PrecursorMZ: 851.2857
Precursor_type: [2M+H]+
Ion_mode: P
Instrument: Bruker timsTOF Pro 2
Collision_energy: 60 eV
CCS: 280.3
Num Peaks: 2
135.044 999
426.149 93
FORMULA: C22H23N3O4S
SMILES: O=C(Cn1cnc2sccc2c1=O)N(Cc1ccc2c(c1)OCO2)C1CCCCC1
